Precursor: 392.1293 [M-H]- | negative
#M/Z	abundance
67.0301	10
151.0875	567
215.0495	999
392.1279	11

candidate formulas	C18H23N3O5S (+1.9 ppm), C16H25FNO7P (+3.3 ppm), C21H25ClFNOS (+9.2 ppm), C27H17F2N (+9.3 ppm); 128 CHNOPSFCl formulas within 10 ppm
formula	C18H23N3O5S
fragments	215.0495 C8H11N2O3S-, 151.0875 C8H11N2O-
smiles	CC(C)(C(=O)O)c1ccc(NS(=O)(=O)c2cnn(C3CCOCC3)c2)cc1
name	2-methyl-2-{4-[1-(oxan-4-yl)-1H-pyrazole-4-sulfonamido]phenyl}propanoic acid
instrument	Bruker timsTOF Pro 2
collision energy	stepped 20/40/60 eV
ccs	183.2
